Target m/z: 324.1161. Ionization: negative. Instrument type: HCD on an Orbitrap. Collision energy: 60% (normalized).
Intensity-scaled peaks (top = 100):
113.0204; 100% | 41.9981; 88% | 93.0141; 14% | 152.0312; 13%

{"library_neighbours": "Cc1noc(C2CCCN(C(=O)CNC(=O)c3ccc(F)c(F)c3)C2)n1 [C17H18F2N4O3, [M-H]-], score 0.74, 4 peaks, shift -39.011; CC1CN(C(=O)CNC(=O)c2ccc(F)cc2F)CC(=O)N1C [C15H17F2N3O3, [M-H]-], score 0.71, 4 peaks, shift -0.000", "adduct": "[M-H]-", "formula": "C15H17F2N3O3", "smiles": "O=C(CNC(=O)c1ccc(F)c(F)c1)NC1CCCCNC1=O"}
